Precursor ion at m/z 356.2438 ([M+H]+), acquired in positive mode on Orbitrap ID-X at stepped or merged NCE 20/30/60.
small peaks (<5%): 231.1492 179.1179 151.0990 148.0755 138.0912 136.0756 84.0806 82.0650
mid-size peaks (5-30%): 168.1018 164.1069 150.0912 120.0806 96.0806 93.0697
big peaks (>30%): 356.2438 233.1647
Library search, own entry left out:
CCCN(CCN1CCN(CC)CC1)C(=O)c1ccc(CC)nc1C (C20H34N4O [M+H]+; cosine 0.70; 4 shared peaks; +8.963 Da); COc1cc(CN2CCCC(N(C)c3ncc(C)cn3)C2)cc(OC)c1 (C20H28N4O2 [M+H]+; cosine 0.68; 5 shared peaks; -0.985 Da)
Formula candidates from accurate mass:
C20H37NS2 (-0.6 ppm), C20H29N5O (-1.9 ppm), C17H35F2NO2S (+2.4 ppm); 10 CHNOPSFCl formulas within 5 ppm
Give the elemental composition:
C20H29N5O
What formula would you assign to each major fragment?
233.1647 C14H21N2O+; 164.1069 C10H14NO+; 120.0806 C8H10N+
Compound:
N-{1-[(4-methoxy-3,5-dimethylpyridin-2-yl)methyl]piperidin-3-yl}-N,5-dimethylpyrimidin-2-amine
Structure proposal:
COc1c(C)cnc(CN2CCCC(N(C)c3ncc(C)cn3)C2)c1C
